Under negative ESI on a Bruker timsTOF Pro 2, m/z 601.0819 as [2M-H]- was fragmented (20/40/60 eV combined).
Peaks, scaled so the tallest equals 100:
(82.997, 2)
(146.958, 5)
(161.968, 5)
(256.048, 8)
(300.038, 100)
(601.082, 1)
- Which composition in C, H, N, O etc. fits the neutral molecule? C12H15NO4S2
- Elucidated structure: O=C(O)C1CC12CCN(S(=O)(=O)c1cccs1)CC2
